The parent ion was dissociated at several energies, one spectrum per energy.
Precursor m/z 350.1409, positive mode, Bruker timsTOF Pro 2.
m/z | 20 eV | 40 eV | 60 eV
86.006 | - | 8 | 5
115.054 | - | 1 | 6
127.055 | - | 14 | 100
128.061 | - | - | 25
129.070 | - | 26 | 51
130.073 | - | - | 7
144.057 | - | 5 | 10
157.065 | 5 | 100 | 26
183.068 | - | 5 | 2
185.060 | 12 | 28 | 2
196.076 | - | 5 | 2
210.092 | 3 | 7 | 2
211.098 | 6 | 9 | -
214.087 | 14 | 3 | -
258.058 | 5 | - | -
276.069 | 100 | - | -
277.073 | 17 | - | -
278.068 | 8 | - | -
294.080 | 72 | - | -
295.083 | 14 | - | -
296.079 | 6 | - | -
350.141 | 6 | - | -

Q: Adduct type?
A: [M+H]+
Q: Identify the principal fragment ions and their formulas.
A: 185.060 C12H9O2+, 157.065 C11H9O+, 144.057 C10H8O+, 129.070 C10H9+, 127.055 C10H7+
Q: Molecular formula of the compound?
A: C18H23NO4S
Q: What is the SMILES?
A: CC(C)(C)S(=O)(=O)CCNC(=O)COc1ccc2ccccc2c1
Q: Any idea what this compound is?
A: N-[2-(2-methylpropane-2-sulfonyl)ethyl]-2-(naphthalen-2-yloxy)acetamide
